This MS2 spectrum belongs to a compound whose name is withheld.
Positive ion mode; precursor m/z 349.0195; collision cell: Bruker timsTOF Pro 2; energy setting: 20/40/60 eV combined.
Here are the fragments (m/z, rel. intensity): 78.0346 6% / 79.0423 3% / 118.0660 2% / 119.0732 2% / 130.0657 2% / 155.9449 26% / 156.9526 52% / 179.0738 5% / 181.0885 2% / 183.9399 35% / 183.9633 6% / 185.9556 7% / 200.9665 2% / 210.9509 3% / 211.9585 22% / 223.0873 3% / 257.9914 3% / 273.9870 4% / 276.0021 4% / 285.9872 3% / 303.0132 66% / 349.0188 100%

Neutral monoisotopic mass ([M+H]+): 349.0195 - 1.0073 = 348.0122 Da
Allowing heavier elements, C15H13BrN2O3 fits at +3.6 ppm (RDBE 10).
Key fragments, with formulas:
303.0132 C14H12BrN2O+, loss of formic acid (or H2O + CO) (CH2O2)
211.9585 C7H5BrN2O+, loss of C8H9O2
183.9399 C6H3BrNO+, loss of C9H11NO2
156.9526 C5H4BrN+, loss of C10H10NO3
155.9449 C5H3BrN+, loss of C10H11NO3
Fragment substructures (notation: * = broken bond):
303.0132 *C(Cc1ccccc1)NC(=O)c1cncc(Br)c1
211.9585 *C(*)NC(=O)c1cncc(Br)c1
183.9399 *C(=O)c1cncc(Br)c1
156.9526 *c1cncc(Br)c1
Correct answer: O=C(NC(Cc1ccccc1)C(=O)O)c1cncc(Br)c1 with formula C15H13BrN2O3
